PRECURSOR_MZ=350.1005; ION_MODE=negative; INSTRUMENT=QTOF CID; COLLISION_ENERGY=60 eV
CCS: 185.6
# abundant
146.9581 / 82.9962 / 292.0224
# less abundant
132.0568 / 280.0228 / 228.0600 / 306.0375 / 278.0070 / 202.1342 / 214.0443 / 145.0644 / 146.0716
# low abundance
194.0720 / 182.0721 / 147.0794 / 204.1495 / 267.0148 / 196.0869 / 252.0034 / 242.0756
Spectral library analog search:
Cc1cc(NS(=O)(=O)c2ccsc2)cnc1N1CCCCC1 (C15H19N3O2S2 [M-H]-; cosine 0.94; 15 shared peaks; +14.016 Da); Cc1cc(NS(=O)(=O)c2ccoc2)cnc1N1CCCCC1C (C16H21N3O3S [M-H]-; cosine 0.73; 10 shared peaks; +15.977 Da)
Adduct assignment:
[M-H]-
State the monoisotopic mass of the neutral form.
351.1075
Possible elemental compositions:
C16H21N3O2S2 (+0.7 ppm), C11H21F4N3OS2 (+4.4 ppm), C10H23FNO9P (-4.8 ppm), C17H22NO3PS (+5.6 ppm); 90 CHNOPSFCl formulas within 10 ppm
Write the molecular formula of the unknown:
C16H21N3O2S2
Exercise: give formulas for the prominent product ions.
292.0224 C12H10N3O2S2-; 146.9581 C4H3O2S2-; 82.9962 C4H3S-
Exam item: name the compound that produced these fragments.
N-[5-methyl-6-(2-methylpiperidin-1-yl)pyridin-3-yl]thiophene-3-sulfonamide
Tentative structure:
Cc1cc(NS(=O)(=O)c2ccsc2)cnc1N1CCCCC1C
